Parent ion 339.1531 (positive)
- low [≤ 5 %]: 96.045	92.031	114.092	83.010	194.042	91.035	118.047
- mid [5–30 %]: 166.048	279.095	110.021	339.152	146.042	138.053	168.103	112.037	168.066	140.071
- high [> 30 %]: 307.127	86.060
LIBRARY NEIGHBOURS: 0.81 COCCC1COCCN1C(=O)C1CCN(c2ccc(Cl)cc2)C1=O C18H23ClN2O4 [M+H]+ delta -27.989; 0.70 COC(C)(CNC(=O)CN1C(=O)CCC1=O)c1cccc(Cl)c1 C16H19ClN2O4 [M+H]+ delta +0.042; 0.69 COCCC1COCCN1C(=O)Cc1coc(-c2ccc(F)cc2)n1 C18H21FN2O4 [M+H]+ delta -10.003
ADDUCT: [M+H]+
NEUTRAL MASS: 338.1453
FORMULA: C14H21F3N2O4
PRECURSOR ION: C14H22F3N2O4+
FRAGMENTS: 307.127 C13H18F3N2O3+, 279.095 C11H14F3N2O3+, 166.048 C6H7F3NO+, 110.021 C3H3F3N+, 86.060 C4H8NO+
NEUTRAL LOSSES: CH4O (methanol) to 307.127
RDBE: 4
NAME: 4-[3-(2-methoxyethyl)morpholine-4-carbonyl]-1-(2,2,2-trifluoroethyl)pyrrolidin-2-one
SMILES: COCCC1COCCN1C(=O)C1CC(=O)N(CC(F)(F)F)C1
INSTRUMENT: Bruker timsTOF Pro 2
COLLISION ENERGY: stepped 20/40/60 eV
CCS: 168.5
